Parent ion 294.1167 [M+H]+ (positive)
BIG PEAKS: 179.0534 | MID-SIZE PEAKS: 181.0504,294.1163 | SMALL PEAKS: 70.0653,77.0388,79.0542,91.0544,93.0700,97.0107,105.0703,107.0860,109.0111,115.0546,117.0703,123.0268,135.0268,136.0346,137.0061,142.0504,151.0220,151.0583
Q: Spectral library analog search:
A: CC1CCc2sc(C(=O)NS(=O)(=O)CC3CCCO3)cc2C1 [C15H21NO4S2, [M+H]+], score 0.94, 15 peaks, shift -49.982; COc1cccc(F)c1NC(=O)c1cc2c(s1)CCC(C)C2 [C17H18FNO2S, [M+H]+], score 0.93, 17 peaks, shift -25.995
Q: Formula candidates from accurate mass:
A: C10H14F3N5O2 (-1.8 ppm), C15H19NO3S (+2.9 ppm), C7H15F4N5O3 (-5.7 ppm); 25 CHNOPSFCl formulas within 10 ppm
Q: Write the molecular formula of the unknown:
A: C15H19NO3S
Q: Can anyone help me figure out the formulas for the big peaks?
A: 179.0534 C10H11OS+, 137.0061 C7H5OS+
Q: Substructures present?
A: carboxylic acid; amide; pyrrolidine; thiophene
Q: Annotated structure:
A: c1c(C(=O)N2CCC(C(=O)O)C2)sc2c1CC(C)CC2
Q: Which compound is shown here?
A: 1-(5-methyl-4,5,6,7-tetrahydro-1-benzothiophene-2-carbonyl)pyrrolidine-3-carboxylic acid
Q: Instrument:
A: Bruker timsTOF Pro 2
Q: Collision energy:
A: stepped 20/40/60 eV
Q: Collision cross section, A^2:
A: 169.0
